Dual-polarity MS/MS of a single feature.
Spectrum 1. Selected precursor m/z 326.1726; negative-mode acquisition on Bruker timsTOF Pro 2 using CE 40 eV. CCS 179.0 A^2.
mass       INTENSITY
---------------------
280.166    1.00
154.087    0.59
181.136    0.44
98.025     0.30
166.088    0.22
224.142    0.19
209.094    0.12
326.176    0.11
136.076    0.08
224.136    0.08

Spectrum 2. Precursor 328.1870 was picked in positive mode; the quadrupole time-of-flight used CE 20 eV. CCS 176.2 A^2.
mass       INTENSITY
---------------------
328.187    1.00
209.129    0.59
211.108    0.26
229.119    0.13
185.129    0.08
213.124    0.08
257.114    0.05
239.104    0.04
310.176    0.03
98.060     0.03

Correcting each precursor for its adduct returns 327.1799 from 326.1726 as [M-H]-; 327.1797 from 328.1870 as [M+H]+.
Give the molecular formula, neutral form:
C15H25N3O5
What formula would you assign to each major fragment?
from the [M+H]+ precursor, 229.119 C10H17N2O4+, 213.124 C10H17N2O3+, 211.108 C10H15N2O3+, 209.129 C11H17N2O2+, 185.129 C9H17N2O2+
Which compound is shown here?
2-hydroxy-2-methyl-3-{[1-(pyrrolidine-1-carbonyl)piperidin-3-yl]formamido}propanoic acid
Top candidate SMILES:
CC(O)(CNC(=O)C1CCCN(C(=O)N2CCCC2)C1)C(=O)O
